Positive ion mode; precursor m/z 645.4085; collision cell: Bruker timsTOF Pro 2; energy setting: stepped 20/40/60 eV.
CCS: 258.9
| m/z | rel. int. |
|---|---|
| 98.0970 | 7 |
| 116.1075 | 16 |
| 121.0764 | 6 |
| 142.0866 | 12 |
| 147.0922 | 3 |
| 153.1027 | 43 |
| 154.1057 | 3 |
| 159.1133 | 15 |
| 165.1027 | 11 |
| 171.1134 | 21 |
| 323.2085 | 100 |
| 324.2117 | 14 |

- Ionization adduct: [2M+H]+
- Monoisotopic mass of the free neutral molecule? 322.2005
- What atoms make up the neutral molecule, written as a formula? C16H26N4O3
- What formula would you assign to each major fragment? 323.2085 C16H27N4O3+, 171.1134 C8H15N2O2+, 159.1133 C7H15N2O2+, 153.1027 C8H13N2O+, 116.1075 C6H14NO+
- Please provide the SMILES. CC1C(O)CCCN1C(=O)NCC1CCCOC1c1cn[nH]c1
